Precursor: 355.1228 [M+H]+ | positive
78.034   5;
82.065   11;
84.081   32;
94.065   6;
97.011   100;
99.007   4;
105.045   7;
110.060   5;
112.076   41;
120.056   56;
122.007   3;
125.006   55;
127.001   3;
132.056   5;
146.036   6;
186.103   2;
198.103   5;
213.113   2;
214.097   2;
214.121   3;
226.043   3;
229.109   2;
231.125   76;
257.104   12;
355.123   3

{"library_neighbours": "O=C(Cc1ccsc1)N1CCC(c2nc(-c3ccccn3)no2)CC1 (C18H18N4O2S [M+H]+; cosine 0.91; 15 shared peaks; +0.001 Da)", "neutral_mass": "354.1150", "candidate_formulas": "C9H20FN8O2PS (+1.0 ppm), C18H18N4O2S (+1.3 ppm), C9H18F4N4O6 (-2.0 ppm), C13H24ClF4O2P (+4.7 ppm), C18H15FN4O3 (+7.6 ppm); 94 CHNOPSFCl formulas within 10 ppm", "formula": "C18H18N4O2S", "fragments": "231.125 C12H15N4O+; 120.056 C6H6N3+; 97.011 C5H5S+", "diagnostic_ions": "84.081 = tetrahydropyridinium (piperidine type)", "rdbe": "12", "smiles": "O=C(Cc1cccs1)N1CCC(c2nc(-c3ccccn3)no2)CC1", "instrument": "Bruker timsTOF Pro 2", "collision_energy": "40 eV", "ccs": "169.6"}
